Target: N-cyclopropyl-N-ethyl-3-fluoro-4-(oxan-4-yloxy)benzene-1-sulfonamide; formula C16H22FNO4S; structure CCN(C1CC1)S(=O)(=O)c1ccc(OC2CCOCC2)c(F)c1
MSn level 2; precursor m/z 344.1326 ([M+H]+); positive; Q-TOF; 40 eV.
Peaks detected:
158.9919 100
84.0814 57
70.0658 41
174.9872 36
111.0250 34
85.0895 22
127.0192 19
139.0299 15
